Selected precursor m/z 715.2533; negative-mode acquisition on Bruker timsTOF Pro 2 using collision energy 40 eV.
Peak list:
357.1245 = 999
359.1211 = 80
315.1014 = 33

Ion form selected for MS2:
[2M-H]-
Give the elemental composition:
C17H19ClN6O
Assign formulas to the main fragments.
357.1245 C17H18ClN6O-, 315.1014 C16H16ClN4O-
Putative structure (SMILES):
CN(Cc1cc(=O)[nH]c(N)n1)C1CCN(c2cc(Cl)ccc2C#N)C1
